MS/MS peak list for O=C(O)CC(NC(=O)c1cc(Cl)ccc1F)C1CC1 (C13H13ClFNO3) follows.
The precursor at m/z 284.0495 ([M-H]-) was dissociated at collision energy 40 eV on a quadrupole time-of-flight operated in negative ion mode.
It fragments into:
abundant, above 30% of base peak:
128.9913 [C6H3ClF-]
less abundant, 5-30%:
171.9976 [C7H4ClFNO-]
low abundance, below 5%:
111.0435 [C6H7O2-], 172.0017
CCS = 166.4
